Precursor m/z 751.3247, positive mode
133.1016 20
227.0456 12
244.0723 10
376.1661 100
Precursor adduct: [2M+H]+. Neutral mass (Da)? 375.1583. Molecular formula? C22H21N3O3. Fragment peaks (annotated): 376.1661 C22H22N3O3+, 244.0723 C12H10N3O3+, 227.0456 C12H7N2O3+, 133.1016 C10H13+. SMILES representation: CCc1ccc(C(C)NC(=O)Cn2cnc3c(oc4ccccc43)c2=O)cc1. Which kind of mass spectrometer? Bruker timsTOF Pro 2. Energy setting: 40 eV. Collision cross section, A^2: 265.8.
